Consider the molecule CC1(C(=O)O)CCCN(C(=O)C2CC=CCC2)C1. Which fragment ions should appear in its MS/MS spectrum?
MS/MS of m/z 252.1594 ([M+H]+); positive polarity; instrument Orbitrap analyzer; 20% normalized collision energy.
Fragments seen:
above 30% of base peak: 252.159 [C14H22NO3+] / 206.154 [C13H20NO+] / 144.102 [C7H14NO2+] / 98.096 [C6H12N+] | 5-30%: 234.149 [C14H20NO2+] / 81.070 [C6H9+] | below 5%: 126.091 [C7H12NO+] / 109.065 [C7H9O+]
